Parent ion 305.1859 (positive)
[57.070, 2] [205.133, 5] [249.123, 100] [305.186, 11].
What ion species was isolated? [M+H]+. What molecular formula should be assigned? C17H24N2O3. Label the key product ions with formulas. 249.123 C13H17N2O3+, 205.133 C12H17N2O+. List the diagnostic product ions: 57.070 = butyl cation. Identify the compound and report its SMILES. COc1cccc(N2CC3CC2CN3C(=O)OC(C)(C)C)c1. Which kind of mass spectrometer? Orbitrap ID-X. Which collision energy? NCE 15%.
